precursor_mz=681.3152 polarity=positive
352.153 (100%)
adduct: [2M+Na]+
neutral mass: 329.1627
formula: C19H23NO4
instrument: Bruker timsTOF Pro 2
collision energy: stepped 20/40/60 eV
ccs: 244.3
